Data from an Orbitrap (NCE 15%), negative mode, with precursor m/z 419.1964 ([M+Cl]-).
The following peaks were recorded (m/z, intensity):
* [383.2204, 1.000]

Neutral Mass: 384.2274
Precursor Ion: C20H28ClN6O2-
Fragments: 383.2204 C20H27N6O2-
Neutral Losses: ClH (hydrogen chloride) to 383.2204
Formula: C20H28N6O2
Rdbe: 10
Groups: amide, piperidine, pyrazole
Smiles: CC1Cc2c(C(=O)N3CCC(n4nnc5c4CCCC5)CC3)n[nH]c2C(C)O1
